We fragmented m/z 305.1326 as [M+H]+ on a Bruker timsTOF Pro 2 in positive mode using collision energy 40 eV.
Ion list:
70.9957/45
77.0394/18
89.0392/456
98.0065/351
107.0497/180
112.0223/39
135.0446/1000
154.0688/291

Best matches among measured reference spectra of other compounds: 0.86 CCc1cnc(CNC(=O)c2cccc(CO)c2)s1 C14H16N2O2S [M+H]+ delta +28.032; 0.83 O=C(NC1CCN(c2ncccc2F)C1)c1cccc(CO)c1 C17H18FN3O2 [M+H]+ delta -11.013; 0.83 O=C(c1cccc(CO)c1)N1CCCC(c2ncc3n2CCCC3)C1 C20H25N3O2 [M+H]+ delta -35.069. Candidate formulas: C16H20N2O2S (+2.5 ppm), C13H19ClF2N4 (-4.3 ppm), C17H21O3P (+8.2 ppm); 42 CHNOPSFCl formulas within 10 ppm. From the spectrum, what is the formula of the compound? C16H20N2O2S. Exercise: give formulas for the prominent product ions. 154.0688 C8H12NS+; 135.0446 C8H7O2+; 107.0497 C7H7O+; 98.0065 C4H4NS+; 89.0392 C7H5+. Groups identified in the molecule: amide; alcohol; benzene ring; thiazole. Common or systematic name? N-[(2-tert-butyl-1,3-thiazol-4-yl)methyl]-3-(hydroxymethyl)benzamide. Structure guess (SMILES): CC(C)(C)c1nc(CNC(=O)c2cccc(CO)c2)cs1.
